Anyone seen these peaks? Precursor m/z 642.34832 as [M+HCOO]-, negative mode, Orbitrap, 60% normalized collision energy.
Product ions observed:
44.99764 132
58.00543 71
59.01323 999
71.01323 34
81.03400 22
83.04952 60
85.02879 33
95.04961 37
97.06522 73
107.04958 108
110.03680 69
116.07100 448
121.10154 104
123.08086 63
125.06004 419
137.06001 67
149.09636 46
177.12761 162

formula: C31H51NO10
name: Mycaminosyltylonolide
smiles: C1C(=O)OC(CC)C(CO)C=C(C)C=CC(=O)C(C)CC(CC=O)C(OC2OC(C)C(O)C(N(C)C)C2O)C(C)C1O
